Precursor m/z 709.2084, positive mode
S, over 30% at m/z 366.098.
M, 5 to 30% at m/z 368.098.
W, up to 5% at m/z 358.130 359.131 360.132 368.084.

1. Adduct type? [2M+Na]+
2. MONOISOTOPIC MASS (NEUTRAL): 343.1090
3. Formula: C15H21NO6S
4. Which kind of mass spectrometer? Bruker timsTOF Pro 2
5. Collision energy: 40 eV
6. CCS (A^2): 258.6
